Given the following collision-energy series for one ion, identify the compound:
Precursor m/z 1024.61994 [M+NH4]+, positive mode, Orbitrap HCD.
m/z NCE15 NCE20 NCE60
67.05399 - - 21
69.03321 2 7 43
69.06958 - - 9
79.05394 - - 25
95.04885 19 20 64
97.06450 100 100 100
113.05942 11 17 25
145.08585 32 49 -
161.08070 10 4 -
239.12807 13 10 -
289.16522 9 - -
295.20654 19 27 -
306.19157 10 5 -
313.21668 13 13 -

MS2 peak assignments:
313.21668 C21H29O2+; 239.12807 C13H19O4+; 161.08070 C7H13O4+; 145.08585 C7H13O3+; 113.05942 C6H9O2+; 97.06450 C6H9O+; 95.04885 C6H7O+; 79.05394 C6H7+
Anyone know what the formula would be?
C54H86O17
Ontology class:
Steroids and steroid derivatives / Steroidal glycosides
NP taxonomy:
Terpenoids; Steroids; Pregnane steroids
Candidate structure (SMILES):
CC=C(C)C(=O)OC1CC2C(CC=C3CC(OC4CC(OC)C(OC5CC(OC)C(OC6CC(OC)C(OC7CC(OC)C(O)C(C)O7)C(C)O6)C(C)O5)C(C)O4)CCC32C)C2(O)CCC(C(C)=O)C12C
Source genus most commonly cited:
Hoodia
